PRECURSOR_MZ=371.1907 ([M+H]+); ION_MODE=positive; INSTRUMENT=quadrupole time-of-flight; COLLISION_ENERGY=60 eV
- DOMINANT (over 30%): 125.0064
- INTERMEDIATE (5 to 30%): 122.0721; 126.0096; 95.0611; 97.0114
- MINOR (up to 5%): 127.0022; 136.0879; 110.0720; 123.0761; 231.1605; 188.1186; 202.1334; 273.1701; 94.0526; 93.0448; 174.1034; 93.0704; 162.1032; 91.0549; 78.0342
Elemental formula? C20H26N4OS
Q: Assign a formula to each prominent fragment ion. 136.0879 C7H10N3+, 125.0064 C6H5OS+, 122.0721 C6H8N3+, 97.0114 C5H5S+, 95.0611 C5H7N2+
How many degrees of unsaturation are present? 10
What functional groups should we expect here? amide, piperidine, pyrrolidine, thiophene
Inferred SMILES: Cc1ccc(N2CCC3(CC2)CC(C)N(C(=O)c2ccc(C)s2)C3)nn1
